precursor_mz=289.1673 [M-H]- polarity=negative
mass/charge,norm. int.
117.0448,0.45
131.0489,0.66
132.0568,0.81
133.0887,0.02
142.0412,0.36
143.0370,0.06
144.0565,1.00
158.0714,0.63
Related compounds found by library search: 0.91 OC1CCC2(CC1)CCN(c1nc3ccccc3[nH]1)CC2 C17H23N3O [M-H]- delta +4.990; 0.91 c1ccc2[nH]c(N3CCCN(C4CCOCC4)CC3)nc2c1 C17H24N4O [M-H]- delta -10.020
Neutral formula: C15H22N4O2
Give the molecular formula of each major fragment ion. 158.0714 C9H8N3-; 144.0565 C8H6N3-; 142.0412 C8H4N3-; 132.0568 C7H6N3-; 117.0448 C7H5N2-
Predicted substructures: alcohol; methoxy; tertiary amine; benzene ring; piperazine; imidazole
Give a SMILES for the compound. COCC(O)CN1CCN(c2nc3ccccc3[nH]2)CC1
Instrument: Bruker timsTOF Pro 2
Collision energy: 60 eV
Collision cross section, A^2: 177.3
